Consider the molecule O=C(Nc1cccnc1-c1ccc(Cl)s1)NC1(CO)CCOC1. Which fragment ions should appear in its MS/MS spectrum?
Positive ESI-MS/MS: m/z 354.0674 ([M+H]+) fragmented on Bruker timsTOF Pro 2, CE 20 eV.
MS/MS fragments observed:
m/z (Th) | Height
----- | -----
118.086 | 0.119
211.010 | 0.128
236.989 | 1.000
354.068 | 0.749
CCS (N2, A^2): 178.4
